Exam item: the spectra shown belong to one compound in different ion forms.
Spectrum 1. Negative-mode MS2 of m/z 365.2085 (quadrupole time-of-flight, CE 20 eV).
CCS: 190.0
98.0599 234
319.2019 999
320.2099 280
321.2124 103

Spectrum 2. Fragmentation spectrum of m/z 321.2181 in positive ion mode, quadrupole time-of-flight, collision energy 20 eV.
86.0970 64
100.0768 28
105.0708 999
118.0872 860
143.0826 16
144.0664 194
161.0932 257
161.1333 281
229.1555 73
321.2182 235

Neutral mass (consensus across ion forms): 320.2103 from 365.2085 as [M+HCOO]-; 320.2108 from 321.2181 as [M+H]+
Formula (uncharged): C18H28N2O3. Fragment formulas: from the [M+HCOO]- precursor, 320.2099 C18H28N2O3-, 319.2019 C18H27N2O3-, 98.0599 C5H8NO-. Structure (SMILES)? Cc1ccccc1C(CC(C)C)NC(=O)N1CCOC(CO)C1.
